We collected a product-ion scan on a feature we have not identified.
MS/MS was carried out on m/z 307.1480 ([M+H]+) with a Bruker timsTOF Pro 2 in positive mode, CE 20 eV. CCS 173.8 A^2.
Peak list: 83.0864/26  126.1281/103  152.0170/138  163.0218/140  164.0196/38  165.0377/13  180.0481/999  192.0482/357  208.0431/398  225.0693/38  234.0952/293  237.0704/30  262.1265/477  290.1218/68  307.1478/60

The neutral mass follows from [M+H]+ as 307.1480 - 1.0073 = 306.1407 Da.
The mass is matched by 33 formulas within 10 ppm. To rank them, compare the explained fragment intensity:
C16H22N2O2S +1.7 ppm, 98%
C13H20F2N2O4 +5.3 ppm, 88%
C11H23ClN6S +4.5 ppm, 82%
C9H19FN8OS +6.8 ppm, 78%
C10H21F3N2O5 +1.5 ppm, 57%
Top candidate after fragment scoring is C16H22N2O2S at +1.7 ppm with RDBE 7.
Can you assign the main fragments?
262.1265 C15H20NOS+, loss of formamide (or NH3 + CO) (CH3NO)
234.0952 C13H16NOS+, loss of C3H7NO
208.0431 C10H10NO2S+, loss of C6H13N
192.0482 C10H10NOS+, loss of C6H13NO
180.0481 C9H10NOS+, loss of C7H13NO
On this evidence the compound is 2-[(1-carbamoylethyl)sulfanyl]-N-[2-(1-methylcyclopropyl)ethyl]benzamide (C16H22N2O2S), SMILES CC(Sc1ccccc1C(=O)NCCC1(C)CC1)C(N)=O.
